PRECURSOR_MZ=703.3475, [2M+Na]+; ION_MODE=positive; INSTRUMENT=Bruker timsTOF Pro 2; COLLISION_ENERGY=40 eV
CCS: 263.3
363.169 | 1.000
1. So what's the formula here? C20H24N2O3
2. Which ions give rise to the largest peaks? 363.169 C20H24N2NaO3+
